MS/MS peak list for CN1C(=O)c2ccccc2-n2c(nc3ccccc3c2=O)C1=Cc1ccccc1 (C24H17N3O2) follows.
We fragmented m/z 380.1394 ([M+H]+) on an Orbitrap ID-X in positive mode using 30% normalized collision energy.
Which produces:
strong (>30%): 132.080
medium (5-30%): 91.054 380.140
weak (<5%): 323.118
